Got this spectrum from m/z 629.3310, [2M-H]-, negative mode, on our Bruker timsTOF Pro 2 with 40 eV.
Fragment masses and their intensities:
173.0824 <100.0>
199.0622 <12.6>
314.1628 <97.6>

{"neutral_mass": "315.1695", "fragments": "314.1628 C16H20N5O2-; 199.0622 C10H7N4O-", "formula": "C16H21N5O2", "rdbe": "9", "groups": "alcohol; urea; benzene ring", "smiles": "O=C(NCc1nc(-c2ccccc2)n[nH]1)NC1CCC(O)CC1"}
